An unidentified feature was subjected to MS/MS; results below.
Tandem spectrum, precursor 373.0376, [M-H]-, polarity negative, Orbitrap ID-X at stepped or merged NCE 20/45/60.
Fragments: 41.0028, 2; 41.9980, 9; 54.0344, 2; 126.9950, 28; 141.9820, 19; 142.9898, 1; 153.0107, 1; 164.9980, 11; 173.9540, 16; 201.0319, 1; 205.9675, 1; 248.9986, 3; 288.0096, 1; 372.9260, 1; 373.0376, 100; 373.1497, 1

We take [M-H]-, so the intact neutral weighs 373.0376 + 1.0073 = 374.0449 Da.
Of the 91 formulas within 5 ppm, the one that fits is C13H15ClN4O5S (-0.8 ppm, RDBE 8).
Main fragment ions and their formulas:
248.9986 C9H10ClO4S-, loss of C4H4N4O
126.9950 C6H4ClO-, loss of C7H10N4O4S
41.9980 CNO-, loss of C12H14ClN3O4S; cyanate
Substructures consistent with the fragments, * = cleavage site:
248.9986 *S(=O)(=O)c1cc(Cl)ccc1OCCOC
126.9950 *Oc1ccc(Cl)cc1*
Result: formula C13H15ClN4O5S, SMILES COCCOc1ccc(Cl)cc1S(=O)(=O)NC(=O)c1cnnn1C
